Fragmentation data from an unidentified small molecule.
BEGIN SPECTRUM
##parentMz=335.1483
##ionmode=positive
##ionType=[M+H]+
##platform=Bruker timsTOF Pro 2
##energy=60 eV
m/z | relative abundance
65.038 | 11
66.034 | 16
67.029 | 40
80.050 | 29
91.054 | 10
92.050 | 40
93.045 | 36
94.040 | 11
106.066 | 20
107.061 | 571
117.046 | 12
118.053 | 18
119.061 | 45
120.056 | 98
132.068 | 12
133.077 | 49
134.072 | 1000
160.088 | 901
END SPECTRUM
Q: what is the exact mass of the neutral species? 334.1405. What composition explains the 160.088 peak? C9H10N3+. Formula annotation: C17H17F3N4. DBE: 10. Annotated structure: Cc1cc(C)n2cc(CNc3ccccc3CC(F)(F)F)nc2n1.
